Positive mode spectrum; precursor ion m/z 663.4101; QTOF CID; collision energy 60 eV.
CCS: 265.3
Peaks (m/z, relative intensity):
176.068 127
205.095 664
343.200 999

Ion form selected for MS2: [2M+Na]+. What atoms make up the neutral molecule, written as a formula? C18H28N2O3. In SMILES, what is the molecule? O=C1CCCCCN1CC(=O)N1CC2(CCOCC2)C1C1CC1.
